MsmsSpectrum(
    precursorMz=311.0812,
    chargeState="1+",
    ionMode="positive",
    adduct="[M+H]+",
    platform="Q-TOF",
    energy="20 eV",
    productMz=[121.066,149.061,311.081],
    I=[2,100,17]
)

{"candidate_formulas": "C12H20ClFN2S2 (-0.4 ppm), C12H14N4O4S (+1.1 ppm), C11H12FN6O2P (-1.3 ppm), C13H10N8S (-3.2 ppm), C9H16Cl2N6O2 (+8.9 ppm); 68 CHNOPSFCl formulas within 10 ppm", "formula": "C12H14N4O4S", "fragments": "149.061 C9H9O2+", "smiles": "CCOc1cccc(C(=O)Nc2nnc(S(C)(=O)=O)[nH]2)c1"}
